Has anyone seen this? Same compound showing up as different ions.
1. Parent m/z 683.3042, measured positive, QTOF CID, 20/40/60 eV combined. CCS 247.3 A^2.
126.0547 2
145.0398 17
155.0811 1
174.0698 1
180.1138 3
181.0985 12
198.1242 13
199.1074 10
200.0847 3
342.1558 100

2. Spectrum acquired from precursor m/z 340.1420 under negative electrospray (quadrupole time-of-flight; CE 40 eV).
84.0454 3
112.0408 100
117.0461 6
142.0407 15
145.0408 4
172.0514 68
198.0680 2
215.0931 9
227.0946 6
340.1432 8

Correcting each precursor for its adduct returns 341.1485 from 683.3042 as [2M+H]+; 341.1493 from 340.1420 as [M-H]-.
{"formula": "C17H19N5O3", "fragments": "from the [M-H]- precursor, 215.0931 C11H11N4O-; 172.0514 C9H6N3O-; 142.0407 C8H4N3-; 117.0461 C7H5N2-; 112.0408 C5H6NO2-", "smiles": "CNC(=O)C1CC(=O)N(C2CN(C(=O)c3c[nH]c4cccnc34)C2)C1"}
